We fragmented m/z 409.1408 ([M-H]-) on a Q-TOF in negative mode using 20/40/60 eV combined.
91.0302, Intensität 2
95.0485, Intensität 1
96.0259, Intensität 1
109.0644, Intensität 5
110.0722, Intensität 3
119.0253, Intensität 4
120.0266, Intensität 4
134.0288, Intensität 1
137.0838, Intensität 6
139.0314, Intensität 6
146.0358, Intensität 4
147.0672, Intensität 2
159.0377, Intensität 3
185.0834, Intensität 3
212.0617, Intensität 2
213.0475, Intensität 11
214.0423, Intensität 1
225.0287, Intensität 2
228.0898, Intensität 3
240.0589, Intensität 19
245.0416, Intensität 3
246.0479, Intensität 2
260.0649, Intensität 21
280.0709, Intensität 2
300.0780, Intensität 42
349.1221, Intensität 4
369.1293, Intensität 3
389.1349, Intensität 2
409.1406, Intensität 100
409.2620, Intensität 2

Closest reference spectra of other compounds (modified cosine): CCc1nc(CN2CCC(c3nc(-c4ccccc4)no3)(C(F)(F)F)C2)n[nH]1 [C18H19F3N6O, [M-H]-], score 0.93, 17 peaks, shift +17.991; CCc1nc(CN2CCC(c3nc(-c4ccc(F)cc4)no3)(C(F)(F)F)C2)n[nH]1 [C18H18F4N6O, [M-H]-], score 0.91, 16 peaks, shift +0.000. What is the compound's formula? C18H18F4N6O. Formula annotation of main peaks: 369.1293 C18H15F2N6O-, 349.1221 C18H14FN6O-, 300.0780 C13H10F4N3O-, 260.0649 C13H8F2N3O-, 228.0898 C11H10N5O-, 213.0475 C12H6FN2O-, 159.0377 C6H5F2N2O-, 137.0838 C6H9N4-. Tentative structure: CCc1nc(CN2CCC(c3nc(-c4cccc(F)c4)no3)(C(F)(F)F)C2)n[nH]1.
